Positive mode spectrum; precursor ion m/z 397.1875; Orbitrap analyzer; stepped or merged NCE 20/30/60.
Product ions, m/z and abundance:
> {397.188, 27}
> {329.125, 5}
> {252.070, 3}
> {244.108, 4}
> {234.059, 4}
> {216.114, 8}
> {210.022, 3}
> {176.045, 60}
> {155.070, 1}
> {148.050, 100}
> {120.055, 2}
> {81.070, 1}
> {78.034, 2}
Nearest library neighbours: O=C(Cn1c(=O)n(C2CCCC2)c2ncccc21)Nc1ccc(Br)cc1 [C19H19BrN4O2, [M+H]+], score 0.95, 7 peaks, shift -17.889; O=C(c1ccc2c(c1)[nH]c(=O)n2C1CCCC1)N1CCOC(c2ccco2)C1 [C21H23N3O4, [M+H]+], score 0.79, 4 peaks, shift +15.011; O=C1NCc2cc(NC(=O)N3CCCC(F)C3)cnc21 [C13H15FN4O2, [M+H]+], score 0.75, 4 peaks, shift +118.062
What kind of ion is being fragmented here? [M+H]+
Elemental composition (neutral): C21H24N4O4
Precursor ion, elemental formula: C21H25N4O4+
How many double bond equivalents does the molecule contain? 12
Please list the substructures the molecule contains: amide; methoxy; benzene ring; pyridine; imidazole
Connectivity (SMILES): COc1ccc(OC)c(NC(=O)Cn2c(=O)n(C3CCCC3)c3ncccc32)c1
Which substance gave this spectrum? 2-{3-CYCLOPENTYL-2-OXO-1H,2H,3H-IMIDAZO[4,5-B]PYRIDIN-1-YL}-N-(2,5-DIMETHOXYPHENYL)ACETAMIDE
